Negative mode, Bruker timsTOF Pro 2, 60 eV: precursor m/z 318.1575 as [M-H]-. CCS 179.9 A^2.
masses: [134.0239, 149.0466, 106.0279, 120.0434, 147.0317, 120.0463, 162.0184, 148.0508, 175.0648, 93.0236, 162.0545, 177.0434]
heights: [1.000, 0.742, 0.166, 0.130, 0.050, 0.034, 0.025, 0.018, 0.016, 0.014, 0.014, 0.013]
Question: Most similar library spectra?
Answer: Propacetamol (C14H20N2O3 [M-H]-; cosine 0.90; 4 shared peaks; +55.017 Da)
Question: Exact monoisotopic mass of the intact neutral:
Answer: 319.1644
Question: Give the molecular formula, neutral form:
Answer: C15H21N5O3
Question: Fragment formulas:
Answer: 149.0466 C6H5N4O-, 147.0317 C6H3N4O-, 106.0279 C6H4NO-
Question: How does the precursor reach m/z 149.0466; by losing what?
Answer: C9H15NO2
Question: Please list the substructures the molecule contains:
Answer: amide; pyrazole; pyrimidine
Question: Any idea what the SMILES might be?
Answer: CC(C)C1COCCN(C(=O)c2n[nH]c3c(=O)n(C)cnc23)C1
Question: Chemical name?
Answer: 6-methyl-3-[6-(propan-2-yl)-1,4-oxazepane-4-carbonyl]-1H,6H,7H-pyrazolo[4,3-d]pyrimidin-7-one
